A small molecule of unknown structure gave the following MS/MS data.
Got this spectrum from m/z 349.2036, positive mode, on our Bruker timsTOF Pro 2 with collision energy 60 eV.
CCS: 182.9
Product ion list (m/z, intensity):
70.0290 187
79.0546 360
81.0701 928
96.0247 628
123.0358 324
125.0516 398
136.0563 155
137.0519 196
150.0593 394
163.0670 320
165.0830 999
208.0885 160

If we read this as [M+H]+, the neutral should be 349.2036 - 1.0073 = 348.1963 Da.
Even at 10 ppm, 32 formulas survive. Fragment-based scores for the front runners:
C18H25FN4O2 +0.5 ppm, 100%
C13H28N6O3S +5.6 ppm, 97%
C14H21FN10 +8.2 ppm, 93%
Best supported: C18H25FN4O2, mass error +0.5 ppm, RDBE 8.
Top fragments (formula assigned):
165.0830 C9H10FN2+, loss of C9H16N2O2
163.0670 C9H8FN2+, loss of C9H18N2O2
150.0593 C8H7FN2+, loss of C10H19N2O2
137.0519 C7H6FN2+, loss of C11H20N2O2
125.0516 C6H6FN2+, loss of C12H20N2O2
123.0358 C6H4FN2+, loss of C12H22N2O2
96.0247 C5H3FN+, loss of C13H23N3O2
81.0701 C6H9+, loss of C12H17FN4O2
79.0546 C6H7+, loss of C12H19FN4O2
Bond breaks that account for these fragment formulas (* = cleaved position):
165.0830 *C1CCN(c2ncccc2F)C1
163.0670 *C1CCN(c2ncccc2F)C1
150.0593 *CCN(C*)c1ncccc1F
96.0247 *c1ncccc1F
Compound: O=C(NC1CCN(c2ncccc2F)C1)N1CCOC2(CCCC2)C1; Formula: C18H25FN4O2
